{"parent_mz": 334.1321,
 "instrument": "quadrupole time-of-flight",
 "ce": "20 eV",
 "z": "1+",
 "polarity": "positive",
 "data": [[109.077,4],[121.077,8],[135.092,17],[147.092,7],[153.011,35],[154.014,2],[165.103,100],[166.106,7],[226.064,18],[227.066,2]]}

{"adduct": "[M+H]+", "neutral_mass": "333.1244", "precursor_ion": "C17H21ClN3O2+", "fragments": "226.064 C11H13ClNO2+, 165.103 C9H13N2O+, 153.011 C8H6ClO+, 147.092 C9H11N2+, 135.092 C8H11N2+, 121.077 C7H9N2+, 109.077 C6H9N2+", "formula": "C17H20ClN3O2", "rdbe": "9", "groups": "amide, benzene ring, pyrazole, aryl chloride", "smiles": "Cc1ccc(C(=O)NC2CCOC(c3cnn(C)c3)C2)c(Cl)c1"}
